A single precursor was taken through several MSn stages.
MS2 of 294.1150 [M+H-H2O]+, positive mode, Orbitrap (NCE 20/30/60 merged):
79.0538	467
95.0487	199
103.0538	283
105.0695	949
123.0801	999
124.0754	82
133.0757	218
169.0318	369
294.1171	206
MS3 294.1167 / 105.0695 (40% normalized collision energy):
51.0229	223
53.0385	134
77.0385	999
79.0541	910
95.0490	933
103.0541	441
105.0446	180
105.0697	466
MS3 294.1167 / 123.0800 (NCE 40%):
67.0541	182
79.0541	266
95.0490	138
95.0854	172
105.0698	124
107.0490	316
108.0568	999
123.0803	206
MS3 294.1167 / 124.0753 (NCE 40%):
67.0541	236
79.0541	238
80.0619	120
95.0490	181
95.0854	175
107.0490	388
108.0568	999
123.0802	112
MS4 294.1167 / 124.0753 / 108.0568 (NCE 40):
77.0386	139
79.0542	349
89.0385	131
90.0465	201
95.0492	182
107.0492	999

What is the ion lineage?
C15H20NO3S+, minus C7H11NO3S gives C8H9+
C15H20NO3S+, minus C8H10O2S gives C7H10NO+, minus H2N gives C7H8O+
1. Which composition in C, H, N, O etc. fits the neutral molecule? C15H21NO4S
2. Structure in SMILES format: Cc1ccc(C)c(S(=O)(=O)N2CCCC2CCC(=O)O)c1
